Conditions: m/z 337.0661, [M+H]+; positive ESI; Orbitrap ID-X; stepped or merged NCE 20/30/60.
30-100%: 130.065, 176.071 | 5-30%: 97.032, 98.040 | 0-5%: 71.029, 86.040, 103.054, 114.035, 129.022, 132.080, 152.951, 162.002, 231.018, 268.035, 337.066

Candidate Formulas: C14H11F2N4O2P (+0.2 ppm), C23H9FO2 (+0.5 ppm), C17H15Cl2FN2 (-2.4 ppm), C15H13FN2O4S (+2.4 ppm), C20H10F2O3 (-2.9 ppm); 56 CHNOPSFCl formulas within 5 ppm
Formula: C15H13FN2O4S
Fragments: 176.071 C10H10NO2+; 130.065 C9H8N+; 98.040 C5H5FN+
Smiles: C1c2ccccc2CC(C(=O)O)N1S(=O)(=O)c1cncc(F)c1
